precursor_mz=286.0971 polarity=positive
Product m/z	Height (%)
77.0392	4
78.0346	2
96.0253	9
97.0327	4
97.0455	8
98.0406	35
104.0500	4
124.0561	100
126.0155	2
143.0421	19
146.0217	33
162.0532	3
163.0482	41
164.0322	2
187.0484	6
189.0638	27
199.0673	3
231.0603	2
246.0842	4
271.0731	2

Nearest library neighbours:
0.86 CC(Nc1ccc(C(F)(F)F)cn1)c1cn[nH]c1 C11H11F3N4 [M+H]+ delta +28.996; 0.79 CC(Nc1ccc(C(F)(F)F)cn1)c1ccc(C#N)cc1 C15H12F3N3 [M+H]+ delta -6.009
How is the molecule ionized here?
[M+H]+
Formulas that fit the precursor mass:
C9H17ClFN3O4 (+2.3 ppm), C10H13ClFN7 (-2.4 ppm), C7H16FN5O4S (-3.1 ppm), C13H11F4N3 (+3.2 ppm), C7H14ClF2N7O (-6.4 ppm); 32 CHNOPSFCl formulas within 10 ppm
Chemical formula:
C13H11F4N3
Major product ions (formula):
189.0638 C8H8F3N2+, 187.0484 C8H6F3N2+, 163.0482 C6H6F3N2+, 146.0217 C6H3F3N+, 143.0421 C6H5F2N2+, 124.0561 C7H7FN+, 98.0406 C5H5FN+, 96.0253 C5H3FN+
Write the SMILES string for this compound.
CC(Nc1ccc(C(F)(F)F)cn1)c1cncc(F)c1
MS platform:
Bruker timsTOF Pro 2
Which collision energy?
40 eV
